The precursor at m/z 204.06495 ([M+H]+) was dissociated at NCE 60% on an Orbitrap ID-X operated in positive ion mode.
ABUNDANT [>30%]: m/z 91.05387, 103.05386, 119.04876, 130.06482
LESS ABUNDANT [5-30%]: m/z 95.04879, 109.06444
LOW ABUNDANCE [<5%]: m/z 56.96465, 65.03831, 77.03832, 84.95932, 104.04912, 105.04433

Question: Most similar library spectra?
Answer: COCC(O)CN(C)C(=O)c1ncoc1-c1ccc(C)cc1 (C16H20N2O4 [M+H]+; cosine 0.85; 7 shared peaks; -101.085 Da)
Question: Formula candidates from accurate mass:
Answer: C6H10ClN5O (+1.4 ppm), C9H11F2NS (-1.7 ppm), C5H10N5O2P (+2.3 ppm), C11H9NO3 (-2.8 ppm), C6H9F4NO2 (+3.6 ppm)
Question: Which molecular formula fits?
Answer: C11H9NO3
Question: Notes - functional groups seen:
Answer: carboxylic acid; benzene ring
Question: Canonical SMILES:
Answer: Cc1ccc(-c2ocnc2C(=O)O)cc1
